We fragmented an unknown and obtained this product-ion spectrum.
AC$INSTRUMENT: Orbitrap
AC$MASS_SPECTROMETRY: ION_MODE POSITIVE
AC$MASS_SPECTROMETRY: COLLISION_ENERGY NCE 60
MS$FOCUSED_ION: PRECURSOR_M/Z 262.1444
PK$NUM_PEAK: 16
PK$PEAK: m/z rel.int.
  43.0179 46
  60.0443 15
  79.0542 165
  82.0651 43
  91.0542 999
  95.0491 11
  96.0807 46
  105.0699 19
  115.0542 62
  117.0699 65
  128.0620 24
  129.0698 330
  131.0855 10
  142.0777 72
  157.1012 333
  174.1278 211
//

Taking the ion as [M+H]+, the neutral mass is 262.1444 - 1.0073 = 261.1371 Da.
My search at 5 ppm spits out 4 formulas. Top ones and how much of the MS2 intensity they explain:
C8H19N7OS -0.2 ppm, 55%
C12H20FNO4 -2.0 ppm, 13%
C15H19NO3 +2.4 ppm, 100%
C13H21F2NS +3.2 ppm, 52%
With C15H19NO3, the peak at m/z 157.1012 becomes C12H13+; with C8H19N7OS it stays unassigned.
Result: C15H19NO3 explains the most MS/MS signal at +2.4 ppm, RDBE 7.
Assigned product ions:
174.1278 C12H16N+, loss of C3H4O3
157.1012 C12H13+, loss of C3H7NO3
142.0777 C11H10+, loss of C4H10NO3
129.0698 C10H9+, loss of C5H11NO3
117.0699 C9H9+, loss of C6H11NO3
91.0542 C7H7+, loss of C8H13NO3; benzyl/tropylium
79.0542 C6H7+, loss of C9H13NO3
Fragments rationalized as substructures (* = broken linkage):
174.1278 *NC1(*)CCC(c2ccccc2)CC1
157.1012 *C1(*)CCC(c2ccccc2)CC1
91.0542 *C(*)c1ccccc1
79.0542 *c1ccccc1
The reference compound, CC(=O)NC1(C(=O)O)CCC(c2ccccc2)CC1, has the formula C15H19NO3.
